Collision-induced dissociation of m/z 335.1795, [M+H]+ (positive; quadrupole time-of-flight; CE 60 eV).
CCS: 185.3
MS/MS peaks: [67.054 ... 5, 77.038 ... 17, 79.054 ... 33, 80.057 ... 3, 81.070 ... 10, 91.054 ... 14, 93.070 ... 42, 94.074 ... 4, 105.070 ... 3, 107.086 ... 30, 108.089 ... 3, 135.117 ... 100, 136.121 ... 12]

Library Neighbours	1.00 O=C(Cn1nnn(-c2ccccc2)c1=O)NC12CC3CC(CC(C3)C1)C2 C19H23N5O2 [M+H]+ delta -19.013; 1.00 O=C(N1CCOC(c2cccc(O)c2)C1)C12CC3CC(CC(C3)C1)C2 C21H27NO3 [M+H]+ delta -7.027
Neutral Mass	334.1715
Formula	C18H26N2O2S
Fragments	135.117 C10H15+, 107.086 C8H11+, 93.070 C7H9+, 81.070 C6H9+, 79.054 C6H7+
Smiles	Cc1nc(SC(C)C(=O)NC23CC4CC(CC(C4)C2)C3)oc1C
